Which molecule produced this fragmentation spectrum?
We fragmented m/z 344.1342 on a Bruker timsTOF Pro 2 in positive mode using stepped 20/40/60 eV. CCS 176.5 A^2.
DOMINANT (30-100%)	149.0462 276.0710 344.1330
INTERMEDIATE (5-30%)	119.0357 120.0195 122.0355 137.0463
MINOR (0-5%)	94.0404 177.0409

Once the [M+H]+ adduct is accounted for, M = 344.1342 - 1.0073 = 343.1269 Da.
Elemental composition C14H16F3N5O2 (+3.8 ppm, RDBE 8), picked from 58 formulas within 10 ppm.
Fragments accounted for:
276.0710 C9H9F3N5O2+, loss of C5H8
149.0462 C6H5N4O+, loss of C8H12F3NO
137.0463 C5H5N4O+, loss of C9H12F3NO
120.0195 C5H2N3O+, loss of C9H15F3N2O
119.0357 C5H3N4+, loss of C9H14F3NO2
Q: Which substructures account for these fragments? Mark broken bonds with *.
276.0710 *N(CC(F)(F)F)C(=O)Cn1[nH]cc2c(=O)ncnc1-2
149.0462 *Cn1[nH]cc2c(=O)ncnc1-2
137.0463 *n1[nH]cc2c(=O)ncnc1-2
Note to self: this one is [nH]1cc2c(=O)ncnc-2n1CC(=O)N(CC(F)(F)F)C1CCCC1, C14H16F3N5O2.
